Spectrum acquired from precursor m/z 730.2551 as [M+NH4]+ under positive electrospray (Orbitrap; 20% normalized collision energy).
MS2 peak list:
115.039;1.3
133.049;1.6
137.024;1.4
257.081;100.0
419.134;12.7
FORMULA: C32H40O18
FRAGMENTS: 419.134 C21H23O9+, 257.081 C15H13O4+
CLASS: Phenylpropanoids and polyketides > Flavonoids > Flavonoid glycosides
NP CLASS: Shikimates and Phenylpropanoids; Flavonoids
SMILES: O=C1CC(c2ccc(OC3OC(CO)C(O)C(O)C3OC3OCC(O)(CO)C3O)cc2)Oc2cc(OC3OC(CO)C(O)C(O)C3O)ccc21
NAME: Glucoquiritin apioside
REPORTED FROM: Glycyrrhiza uralensis, Glycyrrhiza inflata
